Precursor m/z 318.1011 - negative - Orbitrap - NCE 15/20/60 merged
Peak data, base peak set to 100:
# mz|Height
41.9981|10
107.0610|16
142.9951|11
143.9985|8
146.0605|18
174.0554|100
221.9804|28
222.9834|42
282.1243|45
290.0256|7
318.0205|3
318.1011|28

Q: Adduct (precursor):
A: [M+Cl]-
Q: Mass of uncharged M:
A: 283.1321
Q: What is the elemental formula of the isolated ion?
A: C16H17ClN3O2-
Q: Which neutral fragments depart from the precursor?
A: ClH (hydrogen chloride) to 282.1243
Q: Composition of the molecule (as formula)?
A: C16H17N3O2
Q: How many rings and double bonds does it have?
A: 10
Q: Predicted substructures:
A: alcohol; urea; benzene ring; pyridine
Q: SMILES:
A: Cc1cnccc1NC(=O)NC1c2ccccc2CC1O
